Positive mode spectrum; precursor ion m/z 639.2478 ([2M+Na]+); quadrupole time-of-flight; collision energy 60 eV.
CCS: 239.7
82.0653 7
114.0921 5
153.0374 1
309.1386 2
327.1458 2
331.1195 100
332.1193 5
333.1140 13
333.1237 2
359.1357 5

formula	C16H21ClN2O2
fragments	114.0921 C6H12NO+, 82.0653 C5H8N+
smiles	COC1CC(C(=O)NC2(c3cccc(Cl)c3)CC2)N(C)C1
name	(2S,4S)-N-[1-(3-chlorophenyl)cyclopropyl]-4-methoxy-1-methylpyrrolidine-2-carboxamide
